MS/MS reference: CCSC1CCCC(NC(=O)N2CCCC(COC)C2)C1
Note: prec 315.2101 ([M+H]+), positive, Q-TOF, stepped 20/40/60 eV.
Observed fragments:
strong (>30%): 130.1232 [C7H16NO+] 315.2108 [C16H31N2O2S+] 156.1026 [C8H14NO2+] 102.0552
medium (5-30%): 98.0966 [C6H12N+] 81.0697 [C6H9+] 253.1920 [C14H25N2O2+] 96.0810 [C6H10N+] 124.0760 [C7H10NO+] 79.0541 [C6H7+] 186.0951 [C9H16NOS+]
weak (<5%): 143.0890 [C8H15S+] 70.0648 [C4H8N+]
CCS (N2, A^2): 174.3
